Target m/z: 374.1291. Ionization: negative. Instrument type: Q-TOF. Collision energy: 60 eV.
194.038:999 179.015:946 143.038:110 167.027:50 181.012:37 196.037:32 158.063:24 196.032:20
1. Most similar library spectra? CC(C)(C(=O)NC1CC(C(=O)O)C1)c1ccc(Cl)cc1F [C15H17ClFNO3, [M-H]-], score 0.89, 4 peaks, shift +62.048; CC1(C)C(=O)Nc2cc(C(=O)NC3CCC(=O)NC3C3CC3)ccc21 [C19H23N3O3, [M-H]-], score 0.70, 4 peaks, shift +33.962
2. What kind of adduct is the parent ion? [M+HCOO]-
3. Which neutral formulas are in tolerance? C16H25ClNO2P (-0.7 ppm), C15H21ClFN3O2 (+0.8 ppm), C15H24ClN3OS (-6.0 ppm), C16H24FNOS2 (+7.8 ppm); 42 CHNOPSFCl formulas within 10 ppm
4. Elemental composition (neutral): C15H21ClFN3O2
5. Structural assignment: CN(C)C(=O)NCCNC(=O)C(C)(C)c1ccc(Cl)cc1F
